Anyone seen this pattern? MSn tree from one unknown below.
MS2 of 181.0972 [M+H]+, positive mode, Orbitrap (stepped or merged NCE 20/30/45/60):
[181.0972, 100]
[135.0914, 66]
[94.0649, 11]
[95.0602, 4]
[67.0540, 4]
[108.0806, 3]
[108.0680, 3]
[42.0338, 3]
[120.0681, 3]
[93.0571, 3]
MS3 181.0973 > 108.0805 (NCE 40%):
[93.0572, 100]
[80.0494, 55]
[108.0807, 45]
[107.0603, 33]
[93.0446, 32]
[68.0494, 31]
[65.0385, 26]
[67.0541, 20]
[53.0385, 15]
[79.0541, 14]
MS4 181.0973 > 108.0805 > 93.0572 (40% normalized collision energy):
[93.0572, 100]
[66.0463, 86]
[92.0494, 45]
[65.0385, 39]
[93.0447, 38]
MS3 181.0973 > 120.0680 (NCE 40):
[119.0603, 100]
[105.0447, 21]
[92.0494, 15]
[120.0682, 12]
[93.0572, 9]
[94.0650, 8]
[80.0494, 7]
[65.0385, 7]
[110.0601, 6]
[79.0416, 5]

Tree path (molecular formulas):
C9H13N2O2+ -(C2H3NO2)-> C7H10N+ -(CH3)-> C6H7N+
C9H13N2O2+ -(C2H5O2)-> C7H8N2+
FORMULA	C9H12N2O2
SMILES	Cn1cc2c(n1)CCCC2C(=O)O
